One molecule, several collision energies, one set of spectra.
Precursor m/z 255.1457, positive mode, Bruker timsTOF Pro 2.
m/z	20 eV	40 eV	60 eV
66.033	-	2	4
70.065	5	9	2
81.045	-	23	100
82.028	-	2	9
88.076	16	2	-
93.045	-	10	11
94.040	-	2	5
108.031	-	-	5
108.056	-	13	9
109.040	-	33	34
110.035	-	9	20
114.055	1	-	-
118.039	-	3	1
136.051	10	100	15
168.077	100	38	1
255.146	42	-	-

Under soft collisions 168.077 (C7H10N3O2+) leads; under hard collisions 81.045 (C4H5N2+) leads.
By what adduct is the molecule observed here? [M+H]+. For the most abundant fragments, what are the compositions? 168.077 C7H10N3O2+; 136.051 C6H6N3O+; 110.035 C4H4N3O+; 109.040 C5H5N2O+; 108.056 C5H6N3+; 93.045 C5H5N2+; 88.076 C4H10NO+; 81.045 C4H5N2+. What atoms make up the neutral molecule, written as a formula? C11H18N4O3. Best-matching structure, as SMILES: n1(CCOC)cc(NC(=O)N2CC(C)(O)C2)cn1.
